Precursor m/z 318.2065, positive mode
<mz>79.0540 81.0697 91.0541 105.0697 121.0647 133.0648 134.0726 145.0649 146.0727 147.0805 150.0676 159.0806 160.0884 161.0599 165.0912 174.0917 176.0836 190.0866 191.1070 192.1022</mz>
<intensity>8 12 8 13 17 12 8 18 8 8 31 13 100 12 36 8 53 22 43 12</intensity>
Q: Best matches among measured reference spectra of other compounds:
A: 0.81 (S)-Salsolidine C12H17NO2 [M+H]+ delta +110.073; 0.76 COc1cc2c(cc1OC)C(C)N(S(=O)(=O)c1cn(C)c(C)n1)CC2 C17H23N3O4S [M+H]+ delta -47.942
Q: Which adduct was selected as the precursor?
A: [M+H]+
Q: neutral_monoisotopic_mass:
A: 317.1991
Q: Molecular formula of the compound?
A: C19H27NO3
Q: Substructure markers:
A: 121.0647 = methoxybenzyl
Q: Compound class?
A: Organoheterocyclic compounds / Tetrahydroisoquinolines
Q: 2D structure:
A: COc1cc2c(cc1OC)C1CC(=O)C(CC(C)C)CN1CC2
Q: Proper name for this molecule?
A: Tetrabenazine
Q: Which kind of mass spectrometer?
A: Orbitrap ID-X
Q: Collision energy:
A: NCE 60
